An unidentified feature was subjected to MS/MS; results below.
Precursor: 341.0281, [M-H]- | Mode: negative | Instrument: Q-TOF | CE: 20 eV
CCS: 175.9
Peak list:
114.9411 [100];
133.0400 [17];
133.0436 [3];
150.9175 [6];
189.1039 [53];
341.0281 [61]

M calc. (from [M-H]-): 341.0281 + 1.0073 = 342.0354 Da
137 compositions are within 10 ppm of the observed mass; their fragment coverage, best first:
C14H16ClN2O2PS -1.4 ppm, 100%
C15H16Cl2N2OS -1.9 ppm, 100%
C11H19O6PS2 -2.0 ppm, 87%
C12H19ClO5S2 -2.5 ppm, 87%
C8H13Cl2FN8S +2.6 ppm, 70%
Equal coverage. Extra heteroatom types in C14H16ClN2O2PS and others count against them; C15H16Cl2N2OS stands (-1.9 ppm, RDBE 8).
Assigned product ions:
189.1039 C11H13N2O-, loss of C4H2Cl2S
150.9175 C4HCl2S-, loss of C11H14N2O
133.0400 C7H5N2O-, loss of C8H10Cl2S
114.9411 C4ClS-, loss of C11H15ClN2O
Fragment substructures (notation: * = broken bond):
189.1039 *C(=O)Nc1ccccc1NC(C)(C)C
150.9175 *c1cc(Cl)sc1Cl
133.0400 *Nc1ccccc1NC(*)=O
What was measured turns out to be CC(C)(C)Nc1ccccc1NC(=O)c1cc(Cl)sc1Cl, i.e. C15H16Cl2N2OS.
